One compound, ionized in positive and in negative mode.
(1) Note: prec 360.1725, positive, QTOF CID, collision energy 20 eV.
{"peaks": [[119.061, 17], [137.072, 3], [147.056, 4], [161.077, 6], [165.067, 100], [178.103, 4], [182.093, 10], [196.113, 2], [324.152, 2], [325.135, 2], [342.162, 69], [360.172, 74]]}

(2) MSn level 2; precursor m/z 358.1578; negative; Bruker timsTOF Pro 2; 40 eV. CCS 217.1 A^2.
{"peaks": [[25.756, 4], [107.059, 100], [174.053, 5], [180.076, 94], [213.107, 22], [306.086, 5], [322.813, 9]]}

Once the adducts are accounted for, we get 359.1652 from 360.1725 as [M+H]+, 359.1651 from 358.1578 as [M-H]-.
- Empirical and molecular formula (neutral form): C19H22FN3O3
- In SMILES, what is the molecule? O=C(NC1CC(O)(Cc2cccc(F)c2)C1)c1c[nH]nc1C1CCOC1
- State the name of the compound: N-{3-[(3-fluorophenyl)methyl]-3-hydroxycyclobutyl}-3-(oxolan-3-yl)-1H-pyrazole-4-carboxamide
